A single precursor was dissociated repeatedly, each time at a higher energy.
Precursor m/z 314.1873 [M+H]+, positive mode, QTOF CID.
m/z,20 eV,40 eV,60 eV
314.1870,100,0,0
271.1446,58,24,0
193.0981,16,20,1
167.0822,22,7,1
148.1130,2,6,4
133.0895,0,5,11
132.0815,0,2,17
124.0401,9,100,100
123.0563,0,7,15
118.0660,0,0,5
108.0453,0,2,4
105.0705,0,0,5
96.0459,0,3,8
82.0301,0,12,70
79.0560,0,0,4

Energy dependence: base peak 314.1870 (C18H24N3O2+) at low CE -> 124.0401 (C6H6NO2+) at high CE.
- Peak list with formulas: 271.1446 C16H19N2O2+; 193.0981 C10H13N2O2+; 167.0822 C8H11N2O2+; 133.0895 C9H11N+; 132.0815 C9H10N+; 124.0401 C6H6NO2+; 123.0563 C6H7N2O+; 82.0301 C4H4NO+
- Formula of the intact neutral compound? C18H23N3O2
- What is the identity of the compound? 1-(2,5-dimethyl-1,3-oxazole-4-carbonyl)-4-(2,5-dimethylphenyl)piperazine
- Molecular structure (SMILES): Cc1ccc(C)c(N2CCN(C(=O)c3nc(C)oc3C)CC2)c1
